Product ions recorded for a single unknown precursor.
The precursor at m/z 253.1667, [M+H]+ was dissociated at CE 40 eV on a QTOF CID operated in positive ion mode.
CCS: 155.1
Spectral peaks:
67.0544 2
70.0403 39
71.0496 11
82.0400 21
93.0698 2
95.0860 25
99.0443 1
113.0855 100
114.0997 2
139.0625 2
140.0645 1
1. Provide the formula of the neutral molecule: C12H20N4O2
2. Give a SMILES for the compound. CCC1OCCCC1C(=O)N(C)Cc1nnc[nH]1
